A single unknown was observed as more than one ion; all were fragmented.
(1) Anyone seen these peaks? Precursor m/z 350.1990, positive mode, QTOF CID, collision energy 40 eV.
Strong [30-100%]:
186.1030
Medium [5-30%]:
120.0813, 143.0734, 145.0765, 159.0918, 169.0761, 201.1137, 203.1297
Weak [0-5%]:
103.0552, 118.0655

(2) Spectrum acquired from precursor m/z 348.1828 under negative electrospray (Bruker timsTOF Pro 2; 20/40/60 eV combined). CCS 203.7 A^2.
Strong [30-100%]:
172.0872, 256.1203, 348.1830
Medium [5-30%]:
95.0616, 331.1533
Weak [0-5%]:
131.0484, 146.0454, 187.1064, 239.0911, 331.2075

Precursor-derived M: 349.1917 from 350.1990 as [M+H]+, 349.1901 from 348.1828 as [M-H]-.
formula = C20H23N5O
fragments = from the [M+H]+ precursor, 203.1297 C11H15N4+; 186.1030 C11H12N3+; 159.0918 C10H11N2+; 143.0734 C10H9N+; 120.0813 C8H10N+
smiles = Cc1cc(C)n(-c2ccc(CNC(=O)C(N)Cc3ccccc3)cn2)n1
